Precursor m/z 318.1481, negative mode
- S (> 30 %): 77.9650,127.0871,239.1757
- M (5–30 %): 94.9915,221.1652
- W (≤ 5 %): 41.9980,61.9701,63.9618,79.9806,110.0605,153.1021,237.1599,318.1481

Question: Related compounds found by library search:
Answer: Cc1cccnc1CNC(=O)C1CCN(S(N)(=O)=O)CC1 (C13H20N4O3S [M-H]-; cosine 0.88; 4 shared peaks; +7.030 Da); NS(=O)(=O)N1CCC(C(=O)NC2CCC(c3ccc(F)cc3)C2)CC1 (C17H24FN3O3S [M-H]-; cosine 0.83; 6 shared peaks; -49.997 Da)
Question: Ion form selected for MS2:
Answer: [M-H]-
Question: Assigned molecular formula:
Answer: C13H25N3O4S
Question: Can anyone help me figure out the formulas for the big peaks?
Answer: 239.1757 C13H23N2O2-; 221.1652 C13H21N2O-; 127.0871 C6H11N2O-; 94.9915 H3N2O2S-; 77.9650 NO2S-
Question: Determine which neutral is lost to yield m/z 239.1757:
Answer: HNO2S
Question: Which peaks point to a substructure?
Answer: 41.9980 = cyanate
Question: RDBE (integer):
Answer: 3
Question: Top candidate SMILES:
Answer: NS(=O)(=O)N1CCC(C(=O)NC2CCC(CO)CC2)CC1
Question: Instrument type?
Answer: Orbitrap ID-X
Question: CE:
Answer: 45% (normalized)
